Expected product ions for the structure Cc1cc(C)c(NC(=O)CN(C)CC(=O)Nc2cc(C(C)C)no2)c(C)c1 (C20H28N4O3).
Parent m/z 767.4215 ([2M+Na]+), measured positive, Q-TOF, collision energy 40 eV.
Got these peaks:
strong (>30%): 395.206
medium (5-30%): 312.133
weak (<5%): 177.065 241.133 325.166
